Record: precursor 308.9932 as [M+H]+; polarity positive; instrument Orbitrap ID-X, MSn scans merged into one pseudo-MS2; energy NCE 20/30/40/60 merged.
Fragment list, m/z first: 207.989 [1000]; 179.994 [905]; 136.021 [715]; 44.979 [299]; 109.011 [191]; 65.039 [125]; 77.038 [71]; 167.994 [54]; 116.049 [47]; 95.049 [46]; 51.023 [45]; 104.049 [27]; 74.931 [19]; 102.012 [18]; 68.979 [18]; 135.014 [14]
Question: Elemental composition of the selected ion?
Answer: C11H9N4OS3+
Question: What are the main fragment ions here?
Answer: 207.989 C9H6NOS2+; 179.994 C8H6NS2+; 136.021 C7H6NS+; 77.038 C6H5+; 44.979 CHS+
Question: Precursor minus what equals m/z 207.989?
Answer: C2H3N3S
Question: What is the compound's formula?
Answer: C11H8N4OS3
Question: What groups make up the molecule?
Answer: amide; thioether; benzene ring; thiazole
Question: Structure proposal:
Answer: O=C(CSc1nc2ccccc2s1)Nc1nncs1
